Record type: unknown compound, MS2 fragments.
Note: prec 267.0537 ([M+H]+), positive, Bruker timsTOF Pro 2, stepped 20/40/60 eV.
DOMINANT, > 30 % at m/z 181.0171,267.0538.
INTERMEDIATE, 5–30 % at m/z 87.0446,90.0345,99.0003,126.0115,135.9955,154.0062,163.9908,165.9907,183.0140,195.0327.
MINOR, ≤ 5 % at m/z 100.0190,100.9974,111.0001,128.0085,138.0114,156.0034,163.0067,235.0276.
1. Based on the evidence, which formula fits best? C12H11ClN2O3
2. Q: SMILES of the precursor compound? O=C(CCn1cnc2cc(Cl)ccc2c1=O)OC
